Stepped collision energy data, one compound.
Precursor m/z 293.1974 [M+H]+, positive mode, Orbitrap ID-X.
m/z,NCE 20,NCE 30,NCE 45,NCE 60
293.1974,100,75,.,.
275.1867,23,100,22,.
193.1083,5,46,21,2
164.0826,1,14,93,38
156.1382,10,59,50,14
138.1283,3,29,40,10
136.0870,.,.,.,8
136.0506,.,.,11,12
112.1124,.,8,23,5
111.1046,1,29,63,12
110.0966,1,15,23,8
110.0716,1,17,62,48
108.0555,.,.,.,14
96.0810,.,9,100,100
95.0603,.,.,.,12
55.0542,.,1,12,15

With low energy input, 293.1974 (C15H25N4O2+) is the prominent product ion; with high energy input, 96.0810 (C6H10N+) is.
{"fragments": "275.1867 C15H23N4O+; 193.1083 C9H13N4O+; 164.0826 C8H10N3O+; 156.1382 C9H18NO+; 138.1283 C9H16N+; 136.0506 C6H6N3O+; 112.1124 C7H14N+; 111.1046 C7H13N+", "formula": "C15H24N4O2", "smiles": "Cn1cc(N2CCC(N3CCC(O)C(C)(C)C3)C2=O)cn1"}
